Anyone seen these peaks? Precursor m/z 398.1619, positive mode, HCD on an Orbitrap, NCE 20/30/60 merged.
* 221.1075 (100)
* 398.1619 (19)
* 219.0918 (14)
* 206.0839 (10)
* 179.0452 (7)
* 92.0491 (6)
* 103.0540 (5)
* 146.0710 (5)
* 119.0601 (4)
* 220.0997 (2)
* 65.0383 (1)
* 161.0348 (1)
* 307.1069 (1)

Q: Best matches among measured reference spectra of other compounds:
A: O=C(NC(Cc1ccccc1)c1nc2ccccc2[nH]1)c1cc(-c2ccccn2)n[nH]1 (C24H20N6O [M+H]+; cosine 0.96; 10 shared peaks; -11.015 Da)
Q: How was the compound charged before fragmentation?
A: [M+H]+
Q: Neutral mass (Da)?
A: 397.1539
Q: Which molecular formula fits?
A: C23H19N5O2
Q: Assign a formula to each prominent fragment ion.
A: 221.1075 C15H13N2+, 219.0918 C15H11N2+, 146.0710 C8H8N3+, 119.0601 C7H7N2+, 103.0540 C8H7+
Q: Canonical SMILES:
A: O=C(NC(Cc1ccccc1)c1nc2ccccc2[nH]1)c1cc(-c2ccco2)[nH]n1
